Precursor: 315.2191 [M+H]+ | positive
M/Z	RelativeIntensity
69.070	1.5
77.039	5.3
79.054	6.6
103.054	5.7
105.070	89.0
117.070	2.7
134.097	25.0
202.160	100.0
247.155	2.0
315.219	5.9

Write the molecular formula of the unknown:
C18H26N4O
Which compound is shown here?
5-{[cyclopentyl(2-phenylethyl)amino]methyl}-N,N-dimethyl-1,2,4-oxadiazol-3-amine
Canonical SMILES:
CN(C)c1noc(CN(CCc2ccccc2)C2CCCC2)n1
Instrument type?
Bruker timsTOF Pro 2
Energy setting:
stepped 20/40/60 eV
CCS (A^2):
174.1
